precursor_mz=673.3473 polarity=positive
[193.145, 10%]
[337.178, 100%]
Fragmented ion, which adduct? [2M+H]+
Q: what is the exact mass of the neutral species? 336.1699
Molecular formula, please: C18H20N6O
Annotated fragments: 337.178 C18H21N6O+, 193.145 C10H17N4+
Translate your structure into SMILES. O=C(c1n[nH]c2ccccc12)N1CCC(c2nnc3n2CCC3)CC1
MS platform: Bruker timsTOF Pro 2
Which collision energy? 40 eV
Collision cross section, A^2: 251.3
